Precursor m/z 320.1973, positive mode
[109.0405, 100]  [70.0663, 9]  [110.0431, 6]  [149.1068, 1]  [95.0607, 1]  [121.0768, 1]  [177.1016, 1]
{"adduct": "[M+H]+", "formula": "C17H25N3O3", "precursor_ion": "C17H26N3O3+", "fragments": "109.0405 C5H5N2O+, 70.0663 C4H8N+", "smiles": "CCOC(=O)C1CCCN1C(=O)c1cc(C)n(C(C)C2CC2)n1", "instrument": "Bruker timsTOF Pro 2", "collision_energy": "60 eV", "ccs": "178.3"}
